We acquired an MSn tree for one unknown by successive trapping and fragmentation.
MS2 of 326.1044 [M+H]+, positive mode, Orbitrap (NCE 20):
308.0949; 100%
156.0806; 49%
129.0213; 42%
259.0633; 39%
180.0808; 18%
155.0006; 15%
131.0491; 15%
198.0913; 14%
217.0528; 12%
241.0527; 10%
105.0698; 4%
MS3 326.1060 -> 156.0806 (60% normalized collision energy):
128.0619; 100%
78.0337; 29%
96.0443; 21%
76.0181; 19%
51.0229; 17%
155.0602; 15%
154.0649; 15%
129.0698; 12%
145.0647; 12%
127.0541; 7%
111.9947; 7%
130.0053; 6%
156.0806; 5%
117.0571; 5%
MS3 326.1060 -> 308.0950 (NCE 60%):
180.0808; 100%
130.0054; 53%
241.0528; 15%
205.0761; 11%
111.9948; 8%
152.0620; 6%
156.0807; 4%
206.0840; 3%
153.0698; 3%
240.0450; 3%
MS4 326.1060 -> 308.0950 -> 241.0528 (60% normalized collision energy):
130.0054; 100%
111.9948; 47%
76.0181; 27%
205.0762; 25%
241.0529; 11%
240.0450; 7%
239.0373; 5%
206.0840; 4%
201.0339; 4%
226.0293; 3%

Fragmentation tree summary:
C18H17ClN3O+ -(C7H7ClN2O)-> C11H10N+
C18H17ClN3O+ -(H2O)-> C18H15ClN3+ -(C4H5N)-> C14H10ClN2+
{"formula": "C18H16ClN3O", "smiles": "O=C(CC(c1ccccc1)n1cccc1)Nc1ccc(Cl)cn1"}
